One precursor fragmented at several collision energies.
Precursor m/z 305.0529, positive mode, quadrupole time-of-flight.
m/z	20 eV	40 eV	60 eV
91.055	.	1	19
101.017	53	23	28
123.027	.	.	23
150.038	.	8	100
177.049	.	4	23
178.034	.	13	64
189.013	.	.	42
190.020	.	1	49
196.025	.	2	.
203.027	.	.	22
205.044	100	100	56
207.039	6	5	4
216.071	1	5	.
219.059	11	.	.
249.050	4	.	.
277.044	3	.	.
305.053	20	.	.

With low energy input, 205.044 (C10H9N2OS+) is the prominent product ion; with high energy input, 150.038 (C8H8NS+) is.
The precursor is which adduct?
[M+H]+
Neutral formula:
C13H12N4OS2
Structure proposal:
Cc1cc(C)c2nc(NC(=O)c3snnc3C)sc2c1
